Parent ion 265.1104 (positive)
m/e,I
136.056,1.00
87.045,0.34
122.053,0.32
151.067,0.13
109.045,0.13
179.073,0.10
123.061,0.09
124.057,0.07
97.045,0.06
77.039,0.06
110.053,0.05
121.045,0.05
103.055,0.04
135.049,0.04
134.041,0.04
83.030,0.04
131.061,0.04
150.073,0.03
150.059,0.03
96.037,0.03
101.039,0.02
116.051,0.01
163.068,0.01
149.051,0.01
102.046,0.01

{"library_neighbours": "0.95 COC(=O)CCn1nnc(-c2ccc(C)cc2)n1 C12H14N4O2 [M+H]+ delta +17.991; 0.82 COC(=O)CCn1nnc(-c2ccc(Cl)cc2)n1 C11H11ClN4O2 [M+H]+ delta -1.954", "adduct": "[M+H]+", "candidate_formulas": "C11H20O5S (-0.1 ppm), C14H17ClN2O (+0.7 ppm), C12H13FN4O2 (+3.3 ppm), C12H16N4OS (-5.1 ppm), C9H17ClF4N2 (+5.6 ppm); 20 CHNOPSFCl formulas within 10 ppm", "formula": "C12H13FN4O2", "name": "methyl 3-[5-(4-fluoro-3-methylphenyl)-2H-1,2,3,4-tetrazol-2-yl]propanoate", "smiles": "COC(=O)CCn1nnc(-c2ccc(F)c(C)c2)n1", "instrument": "Bruker timsTOF Pro 2", "collision_energy": "40 eV", "ccs": "158.9"}
